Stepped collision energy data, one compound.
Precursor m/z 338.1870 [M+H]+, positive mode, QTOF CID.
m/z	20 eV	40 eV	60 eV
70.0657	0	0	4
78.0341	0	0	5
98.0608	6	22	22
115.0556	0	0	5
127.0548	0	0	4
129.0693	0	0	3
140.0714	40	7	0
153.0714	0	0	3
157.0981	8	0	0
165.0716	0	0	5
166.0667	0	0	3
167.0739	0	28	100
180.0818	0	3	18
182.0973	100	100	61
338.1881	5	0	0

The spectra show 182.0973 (C13H12N+) as the strongest signal at low energy, with 167.0739 (C12H9N+) taking its place at high energy.
Formula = C20H23N3O2
Smiles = CC(NC(=O)CCN1CCCC1=O)c1ccc(-c2cccnc2)cc1
